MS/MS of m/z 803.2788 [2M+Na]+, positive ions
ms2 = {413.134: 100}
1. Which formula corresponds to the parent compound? C20H18N6O3
2. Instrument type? Bruker timsTOF Pro 2
3. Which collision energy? 20 eV
4. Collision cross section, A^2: 267.9
